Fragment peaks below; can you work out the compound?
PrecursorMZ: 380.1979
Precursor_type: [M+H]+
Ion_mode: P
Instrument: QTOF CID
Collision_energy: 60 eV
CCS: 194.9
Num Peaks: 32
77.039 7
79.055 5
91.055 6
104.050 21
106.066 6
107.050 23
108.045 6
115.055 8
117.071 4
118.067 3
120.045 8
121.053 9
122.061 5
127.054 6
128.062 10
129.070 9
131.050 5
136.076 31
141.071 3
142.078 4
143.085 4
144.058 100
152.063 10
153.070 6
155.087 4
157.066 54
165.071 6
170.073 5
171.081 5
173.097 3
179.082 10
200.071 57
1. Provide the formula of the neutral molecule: C22H25N3O3
2. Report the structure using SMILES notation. COc1ncccc1CCNC(=O)N1CCC2(C=Cc3ccccc3O2)CC1
